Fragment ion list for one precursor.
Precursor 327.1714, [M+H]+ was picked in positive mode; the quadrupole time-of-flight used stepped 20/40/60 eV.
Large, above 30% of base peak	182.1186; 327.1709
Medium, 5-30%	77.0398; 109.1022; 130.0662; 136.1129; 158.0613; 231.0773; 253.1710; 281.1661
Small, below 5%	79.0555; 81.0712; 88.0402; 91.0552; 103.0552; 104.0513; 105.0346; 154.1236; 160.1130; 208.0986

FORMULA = C19H22N2O3
SMILES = O=C(O)C1CC2CCCCC2N1Cc1cc(-c2ccccc2)no1
